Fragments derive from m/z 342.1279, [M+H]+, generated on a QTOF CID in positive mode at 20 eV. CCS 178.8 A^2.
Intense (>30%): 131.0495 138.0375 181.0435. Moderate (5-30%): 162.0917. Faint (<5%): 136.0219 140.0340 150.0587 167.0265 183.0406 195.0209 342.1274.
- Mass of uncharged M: 341.1198
- What's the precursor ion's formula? C18H20N3O2S+
- Exercise: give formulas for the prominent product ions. 181.0435 C8H9N2OS+, 167.0265 C7H7N2OS+, 162.0917 C10H12NO+, 138.0375 C7H8NS+, 136.0219 C7H6NS+, 131.0495 C9H7O+
- What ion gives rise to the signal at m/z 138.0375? C7H8NS+
- Which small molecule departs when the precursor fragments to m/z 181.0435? C10H11NO
- Neutral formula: C18H19N3O2S
- Rings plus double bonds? 11
- Substructures: urea; benzene ring; furan; thiazole
- Can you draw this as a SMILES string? CN(Cc1cc2ccccc2o1)C(=O)NC(c1nccs1)C1CC1
